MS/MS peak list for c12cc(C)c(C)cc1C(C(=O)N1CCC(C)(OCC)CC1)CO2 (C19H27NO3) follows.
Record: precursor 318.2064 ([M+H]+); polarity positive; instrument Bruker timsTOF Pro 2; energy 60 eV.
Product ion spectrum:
{"peaks": {"77.039": [3, "C6H5+"],"79.055": [2, "C6H7+"],"91.055": [21, "C7H7+"],"103.055": [5, "C8H7+"],"104.062": [5, "C8H8+"],"105.070": [2, "C8H9+"],"115.055": [3, "C9H7+"],"117.071": [7, "C9H9+"],"119.086": [100, "C9H11+"],"132.058": [3, "C9H8O+"],"147.081": [23, "C10H11O+"]}}
CCS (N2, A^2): 180.3
